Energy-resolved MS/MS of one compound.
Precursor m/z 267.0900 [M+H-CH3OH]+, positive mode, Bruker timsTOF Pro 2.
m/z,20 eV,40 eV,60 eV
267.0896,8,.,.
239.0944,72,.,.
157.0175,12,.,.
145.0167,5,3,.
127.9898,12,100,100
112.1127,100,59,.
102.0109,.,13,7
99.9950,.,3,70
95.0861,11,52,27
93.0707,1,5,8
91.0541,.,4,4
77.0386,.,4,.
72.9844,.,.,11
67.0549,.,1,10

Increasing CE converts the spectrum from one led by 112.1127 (C7H14N+) to one led by 127.9898 (C5H3ClNO+).
{"formula": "C14H19ClN2O3", "smiles": "COC(=O)C1(CNC(=O)c2cc(Cl)c[nH]2)CCCCC1", "name": "methyl 1-{[(4-chloro-1H-pyrrol-2-yl)formamido]methyl}cyclohexane-1-carboxylate"}
